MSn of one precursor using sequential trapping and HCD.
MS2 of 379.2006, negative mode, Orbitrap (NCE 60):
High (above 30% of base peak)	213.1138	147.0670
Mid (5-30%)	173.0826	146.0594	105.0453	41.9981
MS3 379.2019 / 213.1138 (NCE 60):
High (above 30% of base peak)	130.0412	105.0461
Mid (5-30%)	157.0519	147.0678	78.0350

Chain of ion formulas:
C18H28ClN6O-, minus C6H15ClN2O gives C12H13N4-
ADDUCT	[M+Cl]-
FORMULA	C18H28N6O
SMILES	CCN(CC)CC(=O)NCC1CC(Nc2ncnc3cc(C)[nH]c23)C1
